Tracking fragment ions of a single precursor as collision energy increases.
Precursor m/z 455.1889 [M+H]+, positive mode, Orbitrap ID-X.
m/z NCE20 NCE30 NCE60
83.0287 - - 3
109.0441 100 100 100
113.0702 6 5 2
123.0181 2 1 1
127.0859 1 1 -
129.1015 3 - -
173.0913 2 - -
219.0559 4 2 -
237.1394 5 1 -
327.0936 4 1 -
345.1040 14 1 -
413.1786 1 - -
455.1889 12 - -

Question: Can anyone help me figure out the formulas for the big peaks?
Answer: 109.0441 C7H6F+
Question: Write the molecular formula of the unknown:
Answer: C24H24F2N4O3
Question: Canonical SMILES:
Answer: CC(=O)N1CCN(C(=O)c2cn(Cc3ccc(F)cc3)nc2OCc2ccc(F)cc2)CC1
